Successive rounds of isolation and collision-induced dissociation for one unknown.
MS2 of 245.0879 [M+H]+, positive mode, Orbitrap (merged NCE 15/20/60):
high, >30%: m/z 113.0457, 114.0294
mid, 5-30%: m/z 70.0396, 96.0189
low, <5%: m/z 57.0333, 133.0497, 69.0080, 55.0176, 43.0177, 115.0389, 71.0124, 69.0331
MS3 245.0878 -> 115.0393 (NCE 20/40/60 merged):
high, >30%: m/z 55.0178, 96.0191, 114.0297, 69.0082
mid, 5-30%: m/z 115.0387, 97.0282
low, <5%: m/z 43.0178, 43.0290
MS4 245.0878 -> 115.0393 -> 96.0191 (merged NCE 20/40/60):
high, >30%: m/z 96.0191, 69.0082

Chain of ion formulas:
C8H13N4O5+ -(C3H6N4O2)-> C5H7O3+
Question: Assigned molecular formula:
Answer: C8H12N4O5
Question: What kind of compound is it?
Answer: Triazole ribonucleosides and ribonucleotides
Question: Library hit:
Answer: ribavirin
Question: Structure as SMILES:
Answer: NC(=O)c1ncn(C2OC(CO)C(O)C2O)n1
